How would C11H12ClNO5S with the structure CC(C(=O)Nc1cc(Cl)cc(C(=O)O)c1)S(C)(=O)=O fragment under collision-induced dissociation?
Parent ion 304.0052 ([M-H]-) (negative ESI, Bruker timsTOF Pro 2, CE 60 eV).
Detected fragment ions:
# big peaks, >30%
78.986	91.994
# mid-size peaks, 5-30%
107.017	63.963	73.983	164.998	77.978	90.987
# small peaks, <5%
116.012
Collision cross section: 165.9
